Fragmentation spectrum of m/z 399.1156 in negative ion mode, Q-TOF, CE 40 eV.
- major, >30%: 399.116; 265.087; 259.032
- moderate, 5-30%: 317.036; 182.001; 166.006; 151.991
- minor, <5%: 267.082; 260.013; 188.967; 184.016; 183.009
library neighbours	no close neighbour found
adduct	[M-H]-
neutral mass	400.1224
formula	C18H25ClN2O4S
precursor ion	C18H24ClN2O4S-
fragments	317.036 C12H14ClN2O4S-, 259.032 C10H12ClN2O2S-, 182.001 C8H5ClNO2-, 166.006 C8H5ClNO-, 151.991 C7H3ClNO-
smiles	O=C(COC1CCCCC1)Nc1ccc(Cl)c(S(=O)(=O)N2CCCC2)c1
name	N-[4-chloro-3-(pyrrolidine-1-sulfonyl)phenyl]-2-(cyclohexyloxy)acetamide
